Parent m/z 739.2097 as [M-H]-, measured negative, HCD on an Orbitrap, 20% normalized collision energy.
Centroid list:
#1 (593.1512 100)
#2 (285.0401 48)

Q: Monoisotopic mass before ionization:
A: 740.2164
Q: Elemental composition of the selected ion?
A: C33H39O19-
Q: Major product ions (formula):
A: 593.1512 C27H29O15-; 285.0401 C15H9O6-
Q: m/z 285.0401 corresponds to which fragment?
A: C15H9O6-
Q: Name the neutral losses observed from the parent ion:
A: C6H10O4 (an anhydro-deoxyhexose) to 593.1512
Q: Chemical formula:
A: C33H40O19
Q: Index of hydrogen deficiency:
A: 14
Q: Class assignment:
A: Phenylpropanoids and polyketides / Flavonoids
Q: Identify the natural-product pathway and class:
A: Shikimates and Phenylpropanoids / Flavonoids
Q: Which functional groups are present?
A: phenol; alcohol; glycoside; benzene ring
Q: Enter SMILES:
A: CC1OC(Oc2c(-c3ccc(O)cc3)oc3cc(OC4OC(C)C(O)C(O)C4OC4OC(CO)C(O)C(O)C4O)cc(O)c3c2=O)C(O)C(O)C1O
Q: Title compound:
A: Grosvenorine
Q: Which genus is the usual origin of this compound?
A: Sedum
